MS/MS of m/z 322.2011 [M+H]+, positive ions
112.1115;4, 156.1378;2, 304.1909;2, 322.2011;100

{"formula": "C18H27NO4", "smiles": "CC(=O)c1ccc(OCC(O)CN2CCCCCC2)c(OC)c1", "instrument": "Orbitrap ID-X", "collision_energy": "20% (normalized)"}
